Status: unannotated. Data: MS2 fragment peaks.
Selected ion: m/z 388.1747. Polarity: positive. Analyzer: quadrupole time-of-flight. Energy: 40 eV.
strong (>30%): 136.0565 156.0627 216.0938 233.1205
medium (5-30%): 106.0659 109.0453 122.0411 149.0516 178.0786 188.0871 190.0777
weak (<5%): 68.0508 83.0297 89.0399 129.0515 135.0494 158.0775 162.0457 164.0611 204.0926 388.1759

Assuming [M+H]+, subtracting the adduct gives 388.1747 - 1.0073 = 387.1674 Da for the neutral.
For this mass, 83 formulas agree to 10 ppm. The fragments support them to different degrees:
C13H29N3O8S -0.3 ppm, 95%
C20H20F3N5 +0.9 ppm, 100%
C22H26FNO2S +1.5 ppm, 99%
C17H21F4N5O -2.1 ppm, 100%
C14H25N7O4S -3.7 ppm, 96%
Coverage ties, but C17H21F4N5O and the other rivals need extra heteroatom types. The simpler C20H20F3N5 is right (+0.9 ppm; RDBE 12).
Observed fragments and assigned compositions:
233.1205 C12H14FN4+, loss of C8H7F2N
216.0938 C12H11FN3+, loss of C8H10F2N2
190.0777 C10H9FN3+, loss of C10H12F2N2
178.0786 C9H9FN3+, loss of C11H12F2N2
156.0627 C8H8F2N+, loss of C12H13FN4
149.0516 C8H6FN2+, loss of C12H15F2N3
136.0565 C8H7FN+, loss of C12H14F2N4
122.0411 C7H5FN+, loss of C13H16F2N4
106.0659 C7H8N+, loss of C13H13F3N4
Bond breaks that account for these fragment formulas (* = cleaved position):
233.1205 *NC1CCc2nnc(-c3ccc(F)cc3)n2C1
216.0938 *C1CCc2nnc(-c3ccc(F)cc3)n2C1
156.0627 *C(C)c1ccc(C(F)F)nc1
106.0659 *c1ccc(C(*)C)cn1
The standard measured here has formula C20H20F3N5 and structure CC(NC1CCc2nnc(-c3ccc(F)cc3)n2C1)c1ccc(C(F)F)nc1.
